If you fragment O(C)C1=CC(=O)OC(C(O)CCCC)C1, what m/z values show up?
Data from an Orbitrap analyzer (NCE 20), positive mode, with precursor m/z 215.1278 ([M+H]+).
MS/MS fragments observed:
strong (>30%): 57.0699 [C4H9+] 85.0647 [C5H9O+] 153.1275 [C10H17O+] 169.1225 [C10H17O2+] 197.1174 [C11H17O3+]
medium (5-30%): 95.0855 [C7H11+] 109.1012 [C8H13+] 113.0597 [C6H9O2+] 123.0805 [C8H11O+] 137.0962 [C9H13O+] 141.0547 [C7H9O3+] 151.1118 [C10H15O+]
